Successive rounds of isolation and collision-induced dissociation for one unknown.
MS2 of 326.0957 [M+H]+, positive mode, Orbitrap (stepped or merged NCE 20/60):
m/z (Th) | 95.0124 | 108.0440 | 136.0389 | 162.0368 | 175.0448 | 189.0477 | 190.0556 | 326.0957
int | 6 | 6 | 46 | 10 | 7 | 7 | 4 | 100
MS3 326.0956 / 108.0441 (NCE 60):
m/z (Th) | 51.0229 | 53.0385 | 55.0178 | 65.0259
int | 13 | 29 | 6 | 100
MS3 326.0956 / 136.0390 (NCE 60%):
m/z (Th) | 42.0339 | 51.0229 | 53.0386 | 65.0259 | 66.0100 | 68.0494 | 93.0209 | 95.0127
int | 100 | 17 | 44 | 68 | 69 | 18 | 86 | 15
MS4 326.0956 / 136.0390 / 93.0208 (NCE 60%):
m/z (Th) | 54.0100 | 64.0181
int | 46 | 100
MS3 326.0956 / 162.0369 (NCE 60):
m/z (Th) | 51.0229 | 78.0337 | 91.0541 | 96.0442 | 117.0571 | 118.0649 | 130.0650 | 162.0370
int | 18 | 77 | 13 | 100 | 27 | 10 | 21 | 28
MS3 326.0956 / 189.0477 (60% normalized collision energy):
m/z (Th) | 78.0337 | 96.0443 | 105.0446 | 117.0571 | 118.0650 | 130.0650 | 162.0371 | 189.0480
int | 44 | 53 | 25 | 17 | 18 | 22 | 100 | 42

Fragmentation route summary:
C17H16N3O2S+, minus C11H10N2OS gives C6H6NO+
C17H16N3O2S+, minus C10H10N2S gives C7H6NO2+, minus C2H3O gives C5H3NO+
C17H16N3O2S+, minus C8H8N2O2 gives C9H8NS+
C17H16N3O2S+, minus C7H7NO2 gives C10H9N2S+
Question: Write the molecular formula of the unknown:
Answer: C17H15N3O2S
Question: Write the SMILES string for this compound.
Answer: COc1ccc(C(=O)NCc2ccnc(-c3cccs3)c2)cn1
